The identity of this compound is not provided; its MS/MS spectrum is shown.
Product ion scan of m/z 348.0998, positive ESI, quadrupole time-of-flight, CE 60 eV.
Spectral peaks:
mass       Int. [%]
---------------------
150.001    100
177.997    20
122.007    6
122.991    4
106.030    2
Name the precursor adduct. [M+H]+. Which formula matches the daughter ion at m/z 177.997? C8H4NO2S+. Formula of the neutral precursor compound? C14H16F3N3O2S. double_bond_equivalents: 7. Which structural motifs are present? amide; tertiary amine; furan; thiazole; trifluoromethyl. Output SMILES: CCN(CCNC(=O)c1cnc(-c2ccco2)s1)CC(F)(F)F.
